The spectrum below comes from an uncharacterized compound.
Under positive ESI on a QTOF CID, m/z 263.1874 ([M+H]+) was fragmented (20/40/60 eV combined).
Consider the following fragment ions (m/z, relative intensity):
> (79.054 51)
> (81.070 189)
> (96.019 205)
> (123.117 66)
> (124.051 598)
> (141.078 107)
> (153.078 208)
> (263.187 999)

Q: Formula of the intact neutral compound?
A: C14H22N4O
Q: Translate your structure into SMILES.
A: CCn1ncc(C(=O)N2CCCC23CCCCC3)n1
Q: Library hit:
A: 1-(2-ethyl-2H-1,2,3-triazole-4-carbonyl)-1-azaspiro[4.5]decane
